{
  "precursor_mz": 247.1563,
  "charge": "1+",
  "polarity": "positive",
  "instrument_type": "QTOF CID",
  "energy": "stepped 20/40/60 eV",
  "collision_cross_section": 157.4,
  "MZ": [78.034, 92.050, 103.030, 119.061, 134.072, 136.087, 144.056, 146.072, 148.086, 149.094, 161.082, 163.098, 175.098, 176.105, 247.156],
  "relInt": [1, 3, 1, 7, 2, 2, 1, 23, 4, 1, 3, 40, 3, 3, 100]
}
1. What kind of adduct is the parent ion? [M+H]+
2. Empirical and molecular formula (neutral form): C13H18N4O
3. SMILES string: Cc1c(C)n(CC2CCCO2)c2ncnc(N)c12
